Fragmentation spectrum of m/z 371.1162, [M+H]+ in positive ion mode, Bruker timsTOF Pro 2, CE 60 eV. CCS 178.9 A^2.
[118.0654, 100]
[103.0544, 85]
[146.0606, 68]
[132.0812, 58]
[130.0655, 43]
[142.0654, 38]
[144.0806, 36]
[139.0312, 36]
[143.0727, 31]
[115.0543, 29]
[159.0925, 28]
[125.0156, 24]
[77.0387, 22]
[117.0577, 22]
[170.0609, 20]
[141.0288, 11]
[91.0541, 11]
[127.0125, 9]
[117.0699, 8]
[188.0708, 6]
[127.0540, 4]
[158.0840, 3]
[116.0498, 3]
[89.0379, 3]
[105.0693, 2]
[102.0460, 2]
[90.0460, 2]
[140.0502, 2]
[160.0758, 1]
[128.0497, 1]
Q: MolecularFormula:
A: C20H19ClN2O3
Q: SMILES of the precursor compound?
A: O=C(CCc1ccccc1Cl)NC(Cc1c[nH]c2ccccc12)C(=O)O
